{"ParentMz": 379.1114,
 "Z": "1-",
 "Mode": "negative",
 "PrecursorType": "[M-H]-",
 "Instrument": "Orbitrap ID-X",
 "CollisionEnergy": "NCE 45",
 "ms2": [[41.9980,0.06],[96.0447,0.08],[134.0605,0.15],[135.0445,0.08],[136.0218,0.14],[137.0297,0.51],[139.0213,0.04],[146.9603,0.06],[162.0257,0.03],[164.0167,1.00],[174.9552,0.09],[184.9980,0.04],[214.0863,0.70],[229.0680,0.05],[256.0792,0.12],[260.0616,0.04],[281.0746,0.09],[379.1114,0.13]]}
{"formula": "C21H20N2O3S", "groups": "amide; benzene ring; furan; thiophene", "smiles": "Cc1ccccc1C(=O)Nc1sc2c(c1C(=O)NCc1ccco1)CCC2", "name": "N-(2-furylmethyl)-2-[(2-methylbenzoyl)amino]-5,6-dihydro-4H-cyclopenta[b]thiophene-3-carboxamide"}
